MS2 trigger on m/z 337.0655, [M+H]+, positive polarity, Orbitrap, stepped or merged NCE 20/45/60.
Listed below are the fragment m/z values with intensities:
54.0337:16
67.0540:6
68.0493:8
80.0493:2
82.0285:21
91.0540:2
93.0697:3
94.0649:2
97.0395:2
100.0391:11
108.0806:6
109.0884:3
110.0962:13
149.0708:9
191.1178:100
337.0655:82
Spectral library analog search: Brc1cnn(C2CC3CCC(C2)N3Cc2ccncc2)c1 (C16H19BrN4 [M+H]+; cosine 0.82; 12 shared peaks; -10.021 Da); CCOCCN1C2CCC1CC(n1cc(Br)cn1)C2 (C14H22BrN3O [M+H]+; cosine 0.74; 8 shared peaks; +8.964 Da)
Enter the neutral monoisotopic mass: 336.0586
What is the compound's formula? C14H17BrN4O
Exercise: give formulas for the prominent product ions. 191.1178 C11H15N2O+; 149.0708 C8H9N2O+; 110.0962 C7H12N+; 108.0806 C7H10N+; 82.0285 C4H4NO+; 68.0493 C4H6N+; 67.0540 C5H7+; 54.0337 C3H4N+
Mass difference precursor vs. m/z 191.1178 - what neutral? C3H3BrN2
Notes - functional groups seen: tertiary amine, piperidine, pyrrolidine, pyrazole, aryl bromide
Elucidated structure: Brc1cnn(C2CC3CCC(C2)N3Cc2cocn2)c1
